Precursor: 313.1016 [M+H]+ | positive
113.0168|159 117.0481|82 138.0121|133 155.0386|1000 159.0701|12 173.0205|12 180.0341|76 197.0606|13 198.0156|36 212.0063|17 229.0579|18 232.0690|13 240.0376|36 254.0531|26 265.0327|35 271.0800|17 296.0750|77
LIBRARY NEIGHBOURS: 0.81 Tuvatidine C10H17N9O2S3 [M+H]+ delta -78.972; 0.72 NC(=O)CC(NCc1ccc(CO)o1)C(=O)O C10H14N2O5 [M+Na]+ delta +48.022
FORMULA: C10H16N8S2
NEUTRAL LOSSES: H3N (ammonia) to 296.0750
SMILES: CN=C(NC#N)NCCSCc1csc(N=C(N)N)n1
NAME: Tiotidine
INSTRUMENT: Orbitrap ID-X
COLLISION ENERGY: NCE 30%
